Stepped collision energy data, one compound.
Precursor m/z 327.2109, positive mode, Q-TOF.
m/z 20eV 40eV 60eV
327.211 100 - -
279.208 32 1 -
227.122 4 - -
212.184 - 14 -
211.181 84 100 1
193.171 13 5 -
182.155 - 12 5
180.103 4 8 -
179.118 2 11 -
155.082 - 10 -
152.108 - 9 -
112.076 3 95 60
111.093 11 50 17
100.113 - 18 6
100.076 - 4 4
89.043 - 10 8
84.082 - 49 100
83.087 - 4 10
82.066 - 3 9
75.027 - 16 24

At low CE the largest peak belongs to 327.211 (C17H31N2O2S+); by high CE, 84.082 (C5H10N+) is largest.
{"adduct": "[M+H]+", "formula": "C17H30N2O2S", "smiles": "CSC(C)CC(=O)N1CCCC(C(=O)NC2CCCCC2)C1", "name": "N-cyclohexyl-1-[3-(methylsulfanyl)butanoyl]piperidine-3-carboxamide"}
